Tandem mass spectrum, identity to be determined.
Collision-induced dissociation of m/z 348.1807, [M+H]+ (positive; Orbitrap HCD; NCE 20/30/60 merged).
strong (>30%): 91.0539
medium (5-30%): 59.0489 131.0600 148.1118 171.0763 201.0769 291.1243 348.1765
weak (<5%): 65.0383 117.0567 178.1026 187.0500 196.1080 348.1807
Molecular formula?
C20H21N5O
Propose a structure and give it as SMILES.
n1cccn1-c1cc(CNC(=O)N(Cc2ccccc2)C2CC2)ccn1
